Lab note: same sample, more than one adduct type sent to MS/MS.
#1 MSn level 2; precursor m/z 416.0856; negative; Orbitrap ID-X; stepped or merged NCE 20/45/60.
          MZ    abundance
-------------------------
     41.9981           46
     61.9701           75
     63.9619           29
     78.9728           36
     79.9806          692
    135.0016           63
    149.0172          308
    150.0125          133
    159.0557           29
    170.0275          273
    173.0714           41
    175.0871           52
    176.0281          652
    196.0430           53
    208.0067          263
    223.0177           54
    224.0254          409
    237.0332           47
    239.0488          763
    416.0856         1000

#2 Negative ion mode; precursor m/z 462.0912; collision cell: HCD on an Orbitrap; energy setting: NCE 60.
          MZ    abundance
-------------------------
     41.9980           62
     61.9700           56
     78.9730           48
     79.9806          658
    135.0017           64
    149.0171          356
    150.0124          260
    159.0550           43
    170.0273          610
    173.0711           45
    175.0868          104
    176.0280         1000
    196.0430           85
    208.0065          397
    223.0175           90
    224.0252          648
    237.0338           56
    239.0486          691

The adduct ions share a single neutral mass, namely 417.0929 from 416.0856 as [M-H]-; 417.0930 from 462.0912 as [M+HCOO]-.
{"formula": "C18H19N5O3S2", "fragments": "from the [M-H]- precursor, 239.0488 C10H11N2O3S-, 208.0067 C9H6NO3S-, 170.0275 C7H8NO2S-, 149.0172 C7H5N2S-, 79.9806 H2NO2S-", "smiles": "Cc1ccc(S(N)(=O)=O)cc1C(=O)N1CCN(c2ncnc3sccc23)CC1"}
